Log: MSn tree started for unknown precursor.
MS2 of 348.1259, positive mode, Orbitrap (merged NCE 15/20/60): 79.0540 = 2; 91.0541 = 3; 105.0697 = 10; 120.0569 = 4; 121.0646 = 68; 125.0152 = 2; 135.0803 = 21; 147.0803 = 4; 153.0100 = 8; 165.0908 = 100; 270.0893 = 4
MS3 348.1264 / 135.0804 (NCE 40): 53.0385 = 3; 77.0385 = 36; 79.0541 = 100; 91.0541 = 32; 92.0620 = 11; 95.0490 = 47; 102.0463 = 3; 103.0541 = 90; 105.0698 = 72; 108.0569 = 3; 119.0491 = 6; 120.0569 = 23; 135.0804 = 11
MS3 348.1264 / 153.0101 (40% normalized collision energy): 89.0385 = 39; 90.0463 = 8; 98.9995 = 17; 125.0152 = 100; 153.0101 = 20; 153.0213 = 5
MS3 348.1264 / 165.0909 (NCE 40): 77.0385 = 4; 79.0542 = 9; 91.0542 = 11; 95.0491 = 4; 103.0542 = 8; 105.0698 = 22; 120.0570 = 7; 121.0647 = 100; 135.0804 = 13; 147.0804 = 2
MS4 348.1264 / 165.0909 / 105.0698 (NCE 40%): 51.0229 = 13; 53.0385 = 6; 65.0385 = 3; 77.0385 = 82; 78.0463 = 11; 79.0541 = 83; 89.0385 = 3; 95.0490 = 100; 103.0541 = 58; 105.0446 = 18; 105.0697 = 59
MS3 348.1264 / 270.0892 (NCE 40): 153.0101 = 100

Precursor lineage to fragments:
C18H22NO4S+, minus C9H11NO3S gives C9H11O+
C18H22NO4S+, minus C8H9NO2S gives C10H13O2+, minus C2H4O2 gives C8H9+
{"adduct": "[M+H]+", "formula": "C18H21NO4S", "smiles": "C(CCO)(NC(=O)c1cc2c(s1)CCOC2)c1ccc(OC)cc1"}
